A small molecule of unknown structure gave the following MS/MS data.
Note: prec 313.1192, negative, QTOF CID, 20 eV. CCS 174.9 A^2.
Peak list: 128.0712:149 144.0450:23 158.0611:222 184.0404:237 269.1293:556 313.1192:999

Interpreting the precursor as [M-H]- gives M = 313.1192 + 1.0073, i.e. 314.1265 Da.
Accurate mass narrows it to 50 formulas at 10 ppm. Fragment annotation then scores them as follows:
C17H18N2O4 -0.6 ppm, 100%
C8H20FN6O4P -0.9 ppm, 100%
C9H20ClFN6O3 -1.5 ppm, 98%
C9H22N4O6S +1.5 ppm, 81%
C10H18N8O2S -2.8 ppm, 100%
Result: C17H18N2O4 (-0.6 ppm, RDBE 10). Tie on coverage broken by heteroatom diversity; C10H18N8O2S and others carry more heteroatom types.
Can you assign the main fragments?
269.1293 C16H17N2O2-, loss of carbon dioxide (CO2)
184.0404 C11H6NO2-, loss of C6H11NO2
158.0611 C10H8NO-, loss of C7H9NO3
128.0712 C6H10NO2-, loss of C11H7NO2
Fragment-to-structure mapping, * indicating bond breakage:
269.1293 *C1CCCN(C(=O)Cn2ccc(=O)c3ccccc32)C1
184.0404 *C(=O)Cn1ccc(=O)c2ccccc21
158.0611 *Cn1ccc(=O)c2ccccc21
128.0712 *N1CCCC(C(=O)O)C1
Identification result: 1-[2-(4-oxo-1,4-dihydroquinolin-1-yl)acetyl]piperidine-3-carboxylic acid (C17H18N2O4) with SMILES O=C(O)C1CCCN(C(=O)Cn2ccc(=O)c3ccccc32)C1.
